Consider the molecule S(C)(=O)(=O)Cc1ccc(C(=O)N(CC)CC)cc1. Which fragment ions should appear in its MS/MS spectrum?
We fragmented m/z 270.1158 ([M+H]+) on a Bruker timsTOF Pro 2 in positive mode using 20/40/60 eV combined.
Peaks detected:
89.039/29% C7H5+
90.047/77% C7H6+
118.042/76% C8H6O+
190.123/18% C12H16NO+
191.131/100% C12H17NO+
197.027/10% C9H9O3S+
270.117/72% C13H20NO3S+
